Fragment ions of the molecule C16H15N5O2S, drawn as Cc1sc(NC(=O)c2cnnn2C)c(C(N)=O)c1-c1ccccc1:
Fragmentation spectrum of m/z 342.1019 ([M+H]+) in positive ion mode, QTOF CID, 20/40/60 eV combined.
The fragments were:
85.9700,0.09
115.0540,0.05
127.0545,0.04
154.0652,0.07
159.0268,0.04
171.0267,0.21 [C11H7S+]
186.0375,0.13 [C11H8NS+]
187.0209,0.10 [C11H7OS+]
198.0373,0.07 [C12H8NS+]
200.0289,0.03
214.0323,0.17 [C12H8NOS+]
228.0484,0.04 [C13H10NOS+]
242.0273,0.47 [C13H8NO2S+]
269.0741,0.03
325.0757,1.00 [C16H13N4O2S+]
342.1029,0.04 [C16H16N5O2S+]
CCS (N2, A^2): 262.0
